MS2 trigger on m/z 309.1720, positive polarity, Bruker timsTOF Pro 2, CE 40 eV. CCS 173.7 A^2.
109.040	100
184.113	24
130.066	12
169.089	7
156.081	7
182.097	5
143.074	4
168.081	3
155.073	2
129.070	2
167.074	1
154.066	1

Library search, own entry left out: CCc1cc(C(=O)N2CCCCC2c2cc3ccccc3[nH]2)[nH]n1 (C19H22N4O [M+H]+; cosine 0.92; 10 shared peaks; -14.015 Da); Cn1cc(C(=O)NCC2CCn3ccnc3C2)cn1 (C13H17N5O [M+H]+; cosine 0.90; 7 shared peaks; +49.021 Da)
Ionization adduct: [M+H]+
Which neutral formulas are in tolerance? C15H29FOS2 (+1.1 ppm), C17H25ClN2O (-2.7 ppm), C18H20N4O (+3.3 ppm), C14H28O5S (-3.3 ppm), C10H21F5N4O (+3.8 ppm); 23 CHNOPSFCl formulas within 10 ppm
Neutral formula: C18H20N4O
Anyone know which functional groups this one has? amide, benzene ring, indole, piperidine, pyrazole
SMILES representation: Cn1nccc1C(=O)N1CCCCC1c1cc2ccccc2[nH]1
